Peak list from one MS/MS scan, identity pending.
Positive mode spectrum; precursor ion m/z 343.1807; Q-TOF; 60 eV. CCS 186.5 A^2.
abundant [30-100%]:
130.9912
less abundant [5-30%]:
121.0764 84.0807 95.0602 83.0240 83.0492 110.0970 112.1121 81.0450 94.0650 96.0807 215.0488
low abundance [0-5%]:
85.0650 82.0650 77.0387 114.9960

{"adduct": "[M+H]+", "formula": "C15H26N4O3S", "smiles": "CC(N)C1CCCCN1S(=O)(=O)c1cnn(C2CCOCC2)c1"}
